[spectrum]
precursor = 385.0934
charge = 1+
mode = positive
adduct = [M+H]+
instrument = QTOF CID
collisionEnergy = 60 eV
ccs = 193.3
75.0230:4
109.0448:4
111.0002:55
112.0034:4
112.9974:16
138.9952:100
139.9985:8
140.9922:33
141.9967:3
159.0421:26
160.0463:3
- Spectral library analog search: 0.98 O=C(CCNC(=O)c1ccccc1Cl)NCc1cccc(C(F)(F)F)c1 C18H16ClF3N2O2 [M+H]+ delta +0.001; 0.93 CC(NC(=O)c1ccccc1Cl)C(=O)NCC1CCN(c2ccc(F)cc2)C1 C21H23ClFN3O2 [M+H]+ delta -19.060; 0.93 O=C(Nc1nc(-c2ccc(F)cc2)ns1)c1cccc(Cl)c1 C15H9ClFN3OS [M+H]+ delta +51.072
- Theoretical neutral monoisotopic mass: 384.0852
- what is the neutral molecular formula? C18H16ClF3N2O2
- Unsaturation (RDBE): 10
- Can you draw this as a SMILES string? O=C(NCCC(=O)NCc1cccc(C(F)(F)F)c1)c1ccc(Cl)cc1
